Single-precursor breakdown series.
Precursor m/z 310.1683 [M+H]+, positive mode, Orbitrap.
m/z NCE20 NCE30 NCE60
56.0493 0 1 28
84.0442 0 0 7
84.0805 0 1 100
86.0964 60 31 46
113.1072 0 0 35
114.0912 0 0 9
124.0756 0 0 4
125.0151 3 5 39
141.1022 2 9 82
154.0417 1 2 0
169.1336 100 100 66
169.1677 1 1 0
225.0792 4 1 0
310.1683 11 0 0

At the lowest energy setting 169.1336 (C9H17N2O+) is the base peak; at the highest, 84.0805 (C5H10N+) is.
1. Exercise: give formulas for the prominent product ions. 169.1336 C9H17N2O+, 141.1022 C7H13N2O+, 125.0151 C7H6Cl+, 113.1072 C6H13N2+, 86.0964 C5H12N+, 84.0805 C5H10N+, 56.0493 C3H6N+
2. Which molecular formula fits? C16H24ClN3O
3. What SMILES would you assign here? N(CCC(N)C(=O)N1CCCCC1)Cc1ccc(Cl)cc1
